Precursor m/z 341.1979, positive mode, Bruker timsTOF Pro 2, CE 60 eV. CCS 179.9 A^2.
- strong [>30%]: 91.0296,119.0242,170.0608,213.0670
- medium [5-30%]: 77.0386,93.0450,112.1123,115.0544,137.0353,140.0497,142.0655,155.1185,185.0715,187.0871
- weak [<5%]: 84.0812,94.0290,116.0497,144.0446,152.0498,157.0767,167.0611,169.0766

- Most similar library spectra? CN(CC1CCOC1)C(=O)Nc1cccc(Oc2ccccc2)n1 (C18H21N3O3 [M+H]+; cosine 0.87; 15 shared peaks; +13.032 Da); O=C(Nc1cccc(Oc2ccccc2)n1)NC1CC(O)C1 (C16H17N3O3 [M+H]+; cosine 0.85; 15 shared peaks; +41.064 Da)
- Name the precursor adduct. [M+H]+
- Formulas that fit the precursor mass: C19H24N4O2 (+2.1 ppm), C15H30ClFN2O3 (-6.7 ppm), C17H23F3N4 (+9.2 ppm); 39 CHNOPSFCl formulas within 10 ppm
- Determine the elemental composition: C19H24N4O2
- Which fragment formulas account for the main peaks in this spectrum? 213.0670 C12H9N2O2+, 170.0608 C11H8NO+, 119.0242 C6H3N2O+, 93.0450 C5H5N2+, 91.0296 C5H3N2+
- Resolved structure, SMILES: CN(C)C1CC(CNC(=O)Nc2cccc(Oc3ccccc3)n2)C1
